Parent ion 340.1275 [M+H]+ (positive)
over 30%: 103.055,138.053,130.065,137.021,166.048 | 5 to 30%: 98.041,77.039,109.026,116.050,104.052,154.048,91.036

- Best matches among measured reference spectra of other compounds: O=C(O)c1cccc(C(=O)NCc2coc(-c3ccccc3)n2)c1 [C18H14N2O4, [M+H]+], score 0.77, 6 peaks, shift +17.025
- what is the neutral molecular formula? C16H16F3N3O2
- What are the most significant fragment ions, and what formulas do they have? 166.048 C6H7F3NO+, 138.053 C5H7F3N+, 137.021 C5H4F3O+, 130.065 C9H8N+, 116.050 C8H6N+, 109.026 C4H4F3+, 103.055 C8H7+, 77.039 C6H5+
- What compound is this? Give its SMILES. N#Cc1ccc(CCC(=O)N2CC(C(N)=O)C(C(F)(F)F)C2)cc1
- Instrument: Bruker timsTOF Pro 2
- Energy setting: 60 eV
